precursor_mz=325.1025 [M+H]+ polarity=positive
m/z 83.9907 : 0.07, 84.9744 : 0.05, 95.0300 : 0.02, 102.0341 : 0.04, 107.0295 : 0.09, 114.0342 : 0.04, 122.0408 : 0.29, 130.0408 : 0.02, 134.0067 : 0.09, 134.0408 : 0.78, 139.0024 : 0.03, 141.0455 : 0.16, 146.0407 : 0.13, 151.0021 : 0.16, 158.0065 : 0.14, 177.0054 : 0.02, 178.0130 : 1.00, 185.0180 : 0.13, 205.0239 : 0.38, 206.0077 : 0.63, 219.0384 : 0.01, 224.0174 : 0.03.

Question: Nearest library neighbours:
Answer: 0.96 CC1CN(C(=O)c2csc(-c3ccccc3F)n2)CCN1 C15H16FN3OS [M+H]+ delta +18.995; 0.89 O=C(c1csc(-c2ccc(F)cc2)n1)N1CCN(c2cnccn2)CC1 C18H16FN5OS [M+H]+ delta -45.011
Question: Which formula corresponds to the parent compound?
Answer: C15H17FN2O3S
Question: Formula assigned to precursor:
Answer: C15H18FN2O3S+
Question: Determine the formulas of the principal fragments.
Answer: 206.0077 C10H5FNOS+, 205.0239 C10H6FN2S+, 178.0130 C9H5FNS+, 83.9907 C3H2NS+
Question: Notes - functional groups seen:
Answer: amide; alcohol; methoxy; benzene ring; thiazole; aryl fluoride
Question: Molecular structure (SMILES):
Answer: COCCC(CO)NC(=O)c1csc(-c2ccccc2F)n1
Question: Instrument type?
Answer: Bruker timsTOF Pro 2
Question: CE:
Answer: 60 eV
Question: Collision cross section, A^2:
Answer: 172.7
